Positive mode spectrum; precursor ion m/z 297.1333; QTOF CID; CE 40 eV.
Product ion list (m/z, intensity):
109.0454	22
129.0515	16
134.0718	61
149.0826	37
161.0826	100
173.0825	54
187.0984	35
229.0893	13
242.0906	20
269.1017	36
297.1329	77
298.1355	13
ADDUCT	[M+H]+
FORMULA	C14H15F3N4
SMILES	Cc1nnc(N2CC3CCC3(C(F)(F)F)C2)c(C#N)c1C
